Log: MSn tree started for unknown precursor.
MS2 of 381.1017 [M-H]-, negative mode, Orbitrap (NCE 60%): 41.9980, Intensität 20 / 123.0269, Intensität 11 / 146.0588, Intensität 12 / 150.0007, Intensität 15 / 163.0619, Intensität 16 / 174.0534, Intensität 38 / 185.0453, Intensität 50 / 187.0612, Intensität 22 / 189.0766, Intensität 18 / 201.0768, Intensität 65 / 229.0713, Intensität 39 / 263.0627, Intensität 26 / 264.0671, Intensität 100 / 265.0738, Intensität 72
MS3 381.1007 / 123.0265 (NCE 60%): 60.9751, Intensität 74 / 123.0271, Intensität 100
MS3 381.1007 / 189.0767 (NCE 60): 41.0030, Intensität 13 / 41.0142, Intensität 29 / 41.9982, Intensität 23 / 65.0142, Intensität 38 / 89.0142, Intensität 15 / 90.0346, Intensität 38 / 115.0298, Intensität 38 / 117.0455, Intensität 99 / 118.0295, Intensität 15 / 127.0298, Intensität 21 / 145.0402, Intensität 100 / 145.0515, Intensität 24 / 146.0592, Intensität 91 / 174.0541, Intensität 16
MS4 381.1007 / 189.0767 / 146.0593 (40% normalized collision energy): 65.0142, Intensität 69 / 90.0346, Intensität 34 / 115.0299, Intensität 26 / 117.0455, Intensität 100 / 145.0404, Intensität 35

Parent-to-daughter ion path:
C19H17N4O3S-, minus C12H10N4O3 gives C7H7S-
C19H17N4O3S-, minus C10H8O2S gives C9H9N4O-, minus C2H3O gives C7H6N4-
{"formula": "C19H18N4O3S", "smiles": "CSc1ccccc1C(=O)Nc1nn(C)c2c1C(c1ccco1)CC(=O)N2"}
